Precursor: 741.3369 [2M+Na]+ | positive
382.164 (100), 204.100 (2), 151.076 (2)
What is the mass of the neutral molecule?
359.1733
Formula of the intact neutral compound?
C20H25NO5
What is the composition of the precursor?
C40H50N2NaO10+
Major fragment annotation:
382.164 C20H25NNaO5+
Structure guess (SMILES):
COc1ccc(CN(C)C(=O)COc2ccc(C)cc2OC)c(OC)c1
Q: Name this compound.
N-[(2,4-dimethoxyphenyl)methyl]-2-(2-methoxy-4-methylphenoxy)-N-methylacetamide
MS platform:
Bruker timsTOF Pro 2
Which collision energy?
40 eV
Collision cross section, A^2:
282.6
